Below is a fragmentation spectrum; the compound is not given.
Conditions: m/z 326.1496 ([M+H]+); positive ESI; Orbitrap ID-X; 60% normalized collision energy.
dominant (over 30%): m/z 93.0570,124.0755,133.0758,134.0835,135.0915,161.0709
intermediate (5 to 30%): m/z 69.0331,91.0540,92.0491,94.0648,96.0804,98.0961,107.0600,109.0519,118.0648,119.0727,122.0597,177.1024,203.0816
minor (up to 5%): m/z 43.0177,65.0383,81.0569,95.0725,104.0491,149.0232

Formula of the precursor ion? C18H20N3O3+
Major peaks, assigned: 161.0709 C9H9N2O+, 135.0915 C8H11N2+, 133.0758 C8H9N2+, 124.0755 C7H10NO+, 93.0570 C6H7N+
Composition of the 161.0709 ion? C9H9N2O+
Neutral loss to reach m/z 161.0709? C9H11NO2
Neutral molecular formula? C18H19N3O3
Ring/double-bond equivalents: 11
What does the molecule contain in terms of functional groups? amide; methoxy; urea; benzene ring
Propose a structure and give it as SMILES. COc1ccc(NC(=O)Nc2ccc3c(c2)CCN3C(C)=O)cc1
Compound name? 1-(1-acetylindolin-5-yl)-3-(4-methoxyphenyl)urea
